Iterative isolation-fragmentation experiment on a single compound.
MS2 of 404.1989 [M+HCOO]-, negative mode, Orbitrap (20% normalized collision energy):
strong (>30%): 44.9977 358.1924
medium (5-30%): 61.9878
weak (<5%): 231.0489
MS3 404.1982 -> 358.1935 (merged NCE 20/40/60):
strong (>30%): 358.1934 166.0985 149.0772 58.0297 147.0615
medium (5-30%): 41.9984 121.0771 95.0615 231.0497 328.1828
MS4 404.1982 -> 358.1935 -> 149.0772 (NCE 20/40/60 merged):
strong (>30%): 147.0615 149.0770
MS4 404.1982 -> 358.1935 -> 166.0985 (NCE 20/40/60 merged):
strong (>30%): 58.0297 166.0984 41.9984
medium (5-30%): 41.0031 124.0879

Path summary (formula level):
C21H27FN3O4- -(CH2O2)-> C20H25FN3O2- -(C10H15N3O2)-> C10H10F-
C21H27FN3O4- -(CH2O2)-> C20H25FN3O2- -(C12H13FO)-> C8H12N3O-
Formula	C20H26FN3O2
Smiles	Cc1n[nH]c(C)c1CCC(=O)N1CCC(CO)(Cc2ccc(F)cc2)C1
